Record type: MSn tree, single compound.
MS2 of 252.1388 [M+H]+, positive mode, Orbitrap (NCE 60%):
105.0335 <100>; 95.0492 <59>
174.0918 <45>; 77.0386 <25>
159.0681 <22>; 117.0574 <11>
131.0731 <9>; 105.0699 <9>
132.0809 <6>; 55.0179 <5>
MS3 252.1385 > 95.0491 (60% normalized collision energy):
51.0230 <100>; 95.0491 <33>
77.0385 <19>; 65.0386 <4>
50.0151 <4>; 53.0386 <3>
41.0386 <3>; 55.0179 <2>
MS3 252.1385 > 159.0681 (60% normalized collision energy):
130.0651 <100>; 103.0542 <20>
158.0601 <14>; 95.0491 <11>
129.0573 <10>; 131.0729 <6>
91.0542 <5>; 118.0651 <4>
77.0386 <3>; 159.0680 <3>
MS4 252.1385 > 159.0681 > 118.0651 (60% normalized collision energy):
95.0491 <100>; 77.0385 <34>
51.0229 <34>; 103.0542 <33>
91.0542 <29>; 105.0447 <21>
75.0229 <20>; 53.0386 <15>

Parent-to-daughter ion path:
C17H18NO+ -(C7H9)-> C10H9NO+ -(C2HO)-> C8H8N+
Formula: C17H17NO
Smiles: Cc1ccc(C)c(NC=CC(=O)c2ccccc2)c1
